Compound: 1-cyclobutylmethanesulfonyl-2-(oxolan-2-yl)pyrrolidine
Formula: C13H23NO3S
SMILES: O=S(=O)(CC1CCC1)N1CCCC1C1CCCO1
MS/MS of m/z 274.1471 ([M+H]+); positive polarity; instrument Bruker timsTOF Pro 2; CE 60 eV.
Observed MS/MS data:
high, above 30% of base peak: 70.0656 [C4H8N+]	79.0548 [C6H7+]	80.0503 [C5H6N+]	82.0657 [C5H8N+]	83.0730 [C5H9N+]	96.0815 [C6H10N+] | mid, 5-30%: 67.0549 [C5H7+]	77.0391 [C6H5+]	81.0575 [C5H7N+]	81.0706 [C6H9+]	91.0546 [C7H7+]	94.0654 [C6H8N+]	97.0652 [C6H9O+]	108.0809 [C7H10N+]	109.0888 [C7H11N+]	124.1130 [C8H14N+]
CCS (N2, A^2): 159.0
